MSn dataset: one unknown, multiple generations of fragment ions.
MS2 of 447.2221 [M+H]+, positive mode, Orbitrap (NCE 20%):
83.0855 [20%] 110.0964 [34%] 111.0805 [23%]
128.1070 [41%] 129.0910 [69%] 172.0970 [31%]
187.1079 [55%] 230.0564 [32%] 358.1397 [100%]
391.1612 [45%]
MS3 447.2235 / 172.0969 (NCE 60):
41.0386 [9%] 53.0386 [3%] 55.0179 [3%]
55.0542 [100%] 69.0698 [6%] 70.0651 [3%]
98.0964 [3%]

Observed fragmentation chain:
C22H31N4O6+, minus C14H17N3O3 gives C8H14NO3+
Candidate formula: C22H30N4O6. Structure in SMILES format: CC(C)(C)OC(=O)Nc1ccc(-c2cc(C(=O)NCCCCCCC(=O)NO)no2)cc1.
